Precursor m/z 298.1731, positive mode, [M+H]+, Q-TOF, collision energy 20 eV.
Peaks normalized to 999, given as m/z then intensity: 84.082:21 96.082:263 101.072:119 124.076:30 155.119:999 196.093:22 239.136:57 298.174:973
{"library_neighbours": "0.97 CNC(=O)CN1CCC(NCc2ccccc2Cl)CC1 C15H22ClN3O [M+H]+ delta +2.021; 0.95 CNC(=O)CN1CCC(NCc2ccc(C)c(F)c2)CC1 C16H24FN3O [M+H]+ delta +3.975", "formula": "C15H21F2N3O", "precursor_ion": "C15H22F2N3O+", "fragments": "239.136 C13H17F2N2+, 155.119 C8H15N2O+, 101.072 C4H9N2O+, 96.082 C6H10N+", "smiles": "CNC(=O)CN1CCC(NCc2cccc(F)c2F)CC1"}
